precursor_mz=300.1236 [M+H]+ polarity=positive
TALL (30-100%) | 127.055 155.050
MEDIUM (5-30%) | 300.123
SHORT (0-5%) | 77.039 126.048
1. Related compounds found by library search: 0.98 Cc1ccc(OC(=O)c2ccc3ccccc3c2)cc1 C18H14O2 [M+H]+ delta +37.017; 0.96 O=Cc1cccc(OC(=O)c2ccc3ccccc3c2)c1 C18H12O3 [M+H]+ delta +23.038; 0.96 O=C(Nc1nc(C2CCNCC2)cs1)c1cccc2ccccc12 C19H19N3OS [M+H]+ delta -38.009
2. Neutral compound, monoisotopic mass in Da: 299.1158
3. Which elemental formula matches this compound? C17H17NO4
4. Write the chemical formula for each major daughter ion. 155.050 C11H7O+; 127.055 C10H7+
5. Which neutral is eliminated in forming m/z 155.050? C6H11NO3
6. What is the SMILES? O=C(c1ccc2ccccc2c1)N1CCC(O)(C(=O)O)CC1
7. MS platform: Bruker timsTOF Pro 2
8. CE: stepped 20/40/60 eV
9. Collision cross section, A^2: 171.2
